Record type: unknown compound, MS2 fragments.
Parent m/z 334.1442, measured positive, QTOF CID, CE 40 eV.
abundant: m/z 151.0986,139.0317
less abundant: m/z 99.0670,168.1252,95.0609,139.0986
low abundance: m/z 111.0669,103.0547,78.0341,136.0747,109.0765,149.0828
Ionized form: [M+H]+
Which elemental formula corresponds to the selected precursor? C16H21ClN5O+
Single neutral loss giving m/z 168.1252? C9H7ClO
Elemental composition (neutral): C16H20ClN5O
Equivalents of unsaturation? 9
Resolved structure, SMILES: Cc1cccc(CC(=O)N2CCCC2c2nc(N)n(C)n2)c1Cl
